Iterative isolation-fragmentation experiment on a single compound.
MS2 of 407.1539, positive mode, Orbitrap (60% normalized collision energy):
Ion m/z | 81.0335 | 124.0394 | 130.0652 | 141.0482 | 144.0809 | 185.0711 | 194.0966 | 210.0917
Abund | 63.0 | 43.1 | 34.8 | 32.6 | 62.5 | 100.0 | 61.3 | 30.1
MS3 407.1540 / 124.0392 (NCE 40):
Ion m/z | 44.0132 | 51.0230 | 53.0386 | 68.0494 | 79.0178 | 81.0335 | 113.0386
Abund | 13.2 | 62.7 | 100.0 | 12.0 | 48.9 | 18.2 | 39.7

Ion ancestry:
C22H23N4O2S+, minus C16H17N3S gives C6H6NO2+
Selected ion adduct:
[M+H]+
Deduce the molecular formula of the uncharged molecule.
C22H22N4O2S
SMILES:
Cc1cc(C)nc(SCc2ccc(C(=O)NCCc3c[nH]c4ccccc34)o2)n1
